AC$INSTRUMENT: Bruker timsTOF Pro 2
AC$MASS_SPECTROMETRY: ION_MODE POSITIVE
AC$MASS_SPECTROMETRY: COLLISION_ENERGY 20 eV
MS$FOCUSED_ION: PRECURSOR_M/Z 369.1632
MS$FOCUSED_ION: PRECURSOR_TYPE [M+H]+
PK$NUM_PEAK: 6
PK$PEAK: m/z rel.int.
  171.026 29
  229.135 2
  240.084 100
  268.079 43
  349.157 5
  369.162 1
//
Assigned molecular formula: C18H22F2N2O4. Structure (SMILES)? COC1(C)CN(C(=O)C2CCCN2C(=O)c2ccccc2OC(F)F)C1.
